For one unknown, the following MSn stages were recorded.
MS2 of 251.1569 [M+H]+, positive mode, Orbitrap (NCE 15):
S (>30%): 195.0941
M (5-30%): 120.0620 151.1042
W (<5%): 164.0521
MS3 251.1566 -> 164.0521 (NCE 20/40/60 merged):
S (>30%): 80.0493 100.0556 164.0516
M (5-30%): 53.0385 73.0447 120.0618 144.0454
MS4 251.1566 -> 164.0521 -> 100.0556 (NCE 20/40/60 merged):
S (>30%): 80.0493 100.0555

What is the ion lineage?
C11H21F2N2O2+ -(C5H13N)-> C6H8F2NO2+ -(CHFO2)-> C5H7FN+
{"formula": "C11H20F2N2O2", "smiles": "CNCC1CC(F)(F)CN1C(=O)OC(C)(C)C", "name": "(S)-1-Boc-2-(methylaminomethyl)-4,4-difluoropyrrolidine"}
